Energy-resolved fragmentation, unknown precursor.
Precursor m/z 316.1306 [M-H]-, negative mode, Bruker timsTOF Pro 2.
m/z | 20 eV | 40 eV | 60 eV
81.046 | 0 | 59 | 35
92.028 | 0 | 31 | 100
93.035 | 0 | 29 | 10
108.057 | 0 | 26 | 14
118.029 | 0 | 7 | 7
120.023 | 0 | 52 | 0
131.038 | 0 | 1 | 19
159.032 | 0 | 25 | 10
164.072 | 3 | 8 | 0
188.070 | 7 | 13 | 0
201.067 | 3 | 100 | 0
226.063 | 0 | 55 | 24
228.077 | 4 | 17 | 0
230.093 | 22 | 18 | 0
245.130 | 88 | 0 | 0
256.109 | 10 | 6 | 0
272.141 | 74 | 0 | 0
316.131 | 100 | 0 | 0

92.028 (C4H2N3-) becomes the base peak at high energy, while 316.131 (C16H18N3O4-) holds that role at low energy.
1. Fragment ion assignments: 272.141 C15H18N3O2-, 230.093 C12H12N3O2-, 228.077 C12H10N3O2-, 226.063 C12H8N3O2-, 201.067 C11H9N2O2-, 131.038 C8H5NO-, 108.057 C5H6N3-, 93.035 C6H5O-
2. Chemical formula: C16H19N3O4
3. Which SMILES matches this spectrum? CCOc1ccc(C(=O)Nc2cnn(C(C)(C)C(=O)O)c2)cc1
